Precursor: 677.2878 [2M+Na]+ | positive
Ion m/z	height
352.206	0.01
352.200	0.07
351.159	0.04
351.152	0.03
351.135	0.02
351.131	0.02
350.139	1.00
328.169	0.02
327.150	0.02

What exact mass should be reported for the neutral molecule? 327.1495
Best-fit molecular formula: C17H18FN5O
Instrument: Bruker timsTOF Pro 2
Which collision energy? 40 eV
CCS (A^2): 271.1
